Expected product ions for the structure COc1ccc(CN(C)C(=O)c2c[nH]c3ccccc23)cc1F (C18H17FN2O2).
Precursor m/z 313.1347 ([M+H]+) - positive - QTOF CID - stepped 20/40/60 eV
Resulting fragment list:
#mass/charge,Relative intensity
77.040,5.2
96.038,3.6
105.034,4.5
109.045,2.1
139.056,100.0
144.045,10.7
313.136,9.5
Ion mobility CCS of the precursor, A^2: 174.5
